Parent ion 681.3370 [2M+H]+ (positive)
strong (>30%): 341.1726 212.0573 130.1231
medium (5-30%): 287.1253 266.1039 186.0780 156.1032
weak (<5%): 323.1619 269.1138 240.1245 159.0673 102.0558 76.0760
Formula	C17H20N6O2
Fragments	341.1726 C17H21N6O2+; 212.0573 C10H6N5O+; 130.1231 C7H16NO+
Rdbe	11
Name	1-[1-(3-cyanopyridin-2-yl)-1H-pyrazol-4-yl]-3-cyclobutyl-3-(3-hydroxypropyl)urea
Smiles	c1(-n2cc(NC(=O)N(CCCO)C3CCC3)cn2)ncccc1C#N
Instrument	Bruker timsTOF Pro 2
Collision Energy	20/40/60 eV combined
Ccs	245.6
